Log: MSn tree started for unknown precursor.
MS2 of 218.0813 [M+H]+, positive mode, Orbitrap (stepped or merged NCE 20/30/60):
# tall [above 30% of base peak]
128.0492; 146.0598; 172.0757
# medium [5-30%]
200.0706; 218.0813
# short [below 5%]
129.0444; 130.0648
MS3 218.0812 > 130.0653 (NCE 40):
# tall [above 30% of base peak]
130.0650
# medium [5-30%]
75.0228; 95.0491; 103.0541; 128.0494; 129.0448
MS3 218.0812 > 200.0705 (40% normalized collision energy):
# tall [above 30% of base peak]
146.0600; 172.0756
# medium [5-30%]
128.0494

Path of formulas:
C12H12NO3+ -(C3H4O3)-> C9H8N+
C12H12NO3+ -(H2O)-> C12H10NO2+
Which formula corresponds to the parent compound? C12H11NO3. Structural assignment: CC(C(=O)O)n1ccc2ccccc2c1=O.
